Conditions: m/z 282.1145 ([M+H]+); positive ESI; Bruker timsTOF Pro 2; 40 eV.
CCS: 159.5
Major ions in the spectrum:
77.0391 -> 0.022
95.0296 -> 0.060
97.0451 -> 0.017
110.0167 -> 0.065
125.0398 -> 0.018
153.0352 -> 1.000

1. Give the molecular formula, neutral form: C14H16FNO4
2. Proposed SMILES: COc1ccc(C(=O)N(CC(=O)O)CC2CC2)c(F)c1
